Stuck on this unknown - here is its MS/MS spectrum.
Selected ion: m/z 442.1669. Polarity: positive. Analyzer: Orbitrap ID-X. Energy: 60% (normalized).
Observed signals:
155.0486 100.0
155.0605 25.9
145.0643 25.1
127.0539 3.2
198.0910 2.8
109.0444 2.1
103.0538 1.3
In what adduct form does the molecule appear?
[M+H]+
Composition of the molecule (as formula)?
C25H20FN5O2
Propose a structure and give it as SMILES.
O=C(NCCn1ncc2c(=O)n(Cc3ccc(F)cc3)cnc21)c1cccc2ccccc12
